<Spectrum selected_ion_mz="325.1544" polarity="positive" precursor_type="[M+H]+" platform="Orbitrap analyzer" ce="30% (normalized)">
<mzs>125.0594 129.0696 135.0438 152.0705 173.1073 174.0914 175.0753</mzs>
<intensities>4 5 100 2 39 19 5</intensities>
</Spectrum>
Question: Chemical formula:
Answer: C19H20N2O3
Question: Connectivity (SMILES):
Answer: C1CC(=O)NC(c2ccccc2)C1NC(=O)c1cccc(OC)c1
